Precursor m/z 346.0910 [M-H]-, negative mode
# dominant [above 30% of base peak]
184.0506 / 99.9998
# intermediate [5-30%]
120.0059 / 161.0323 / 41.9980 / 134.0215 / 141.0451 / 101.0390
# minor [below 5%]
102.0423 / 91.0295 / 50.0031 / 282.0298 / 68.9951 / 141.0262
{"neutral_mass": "347.0994", "candidate_formulas": "C11H26NO5PS2 (-2.1 ppm), C16H12F3N5O (-3.2 ppm), C18H15F2NO4 (+3.9 ppm); 41 CHNOPSFCl formulas within 5 ppm", "formula": "C16H12F3N5O", "smiles": "Cc1nc(C(=O)Nc2cccc(-c3ccn[nH]3)c2)cc(C(F)(F)F)n1", "instrument": "Orbitrap ID-X", "collision_energy": "60% (normalized)"}
